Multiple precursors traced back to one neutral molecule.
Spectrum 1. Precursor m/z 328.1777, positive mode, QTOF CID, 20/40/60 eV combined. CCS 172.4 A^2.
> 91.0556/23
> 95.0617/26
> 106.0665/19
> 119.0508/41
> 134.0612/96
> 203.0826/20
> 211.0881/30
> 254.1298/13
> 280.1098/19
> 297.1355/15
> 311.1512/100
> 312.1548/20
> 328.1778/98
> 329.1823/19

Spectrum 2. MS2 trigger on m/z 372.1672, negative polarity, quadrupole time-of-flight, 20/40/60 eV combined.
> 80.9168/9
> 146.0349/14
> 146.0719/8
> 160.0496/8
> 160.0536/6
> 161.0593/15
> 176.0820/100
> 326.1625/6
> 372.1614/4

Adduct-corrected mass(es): 327.1704 from 328.1777 as [M+H]+, 327.1690 from 372.1672 as [M+HCOO]-.
Give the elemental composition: C17H21N5O2. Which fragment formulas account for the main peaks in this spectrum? from the [M+HCOO]- precursor, 326.1625 C17H20N5O2-, 176.0820 C9H10N3O-, 160.0536 C8H6N3O-, 146.0719 C8H8N3-. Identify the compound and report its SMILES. CN1C(=O)CC(NCc2cccc(C(N)=O)c2)C1c1ccnn1C.
